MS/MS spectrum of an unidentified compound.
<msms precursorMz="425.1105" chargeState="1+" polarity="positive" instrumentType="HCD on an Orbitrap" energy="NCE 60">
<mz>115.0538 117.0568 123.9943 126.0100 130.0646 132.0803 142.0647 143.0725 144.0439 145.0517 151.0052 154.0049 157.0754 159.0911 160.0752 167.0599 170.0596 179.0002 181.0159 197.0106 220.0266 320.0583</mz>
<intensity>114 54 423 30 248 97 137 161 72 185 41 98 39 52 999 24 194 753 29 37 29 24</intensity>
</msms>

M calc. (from [M+H]+): 425.1105 - 1.0073 = 424.1032 Da
Formula: C20H17ClN6O3, -4.3 ppm, RDBE 15 (one of 132 candidates at 5 ppm).
Identify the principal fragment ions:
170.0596 C11H8NO+, loss of C9H10ClN5O2
160.0752 C10H10NO+, loss of C10H8ClN5O2
143.0725 C10H9N+, loss of C10H9ClN5O3
130.0646 C9H8N+, loss of C11H10ClN5O3; indolylmethyl (quinolinium)
123.9943 C6H3ClN+, loss of C14H15N5O3
Formula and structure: C20H17ClN6O3; C(=O)(NC(Cc1c[nH]c2ccccc12)C(=O)OC)c1ccc(Cl)cc1-n1cnnn1
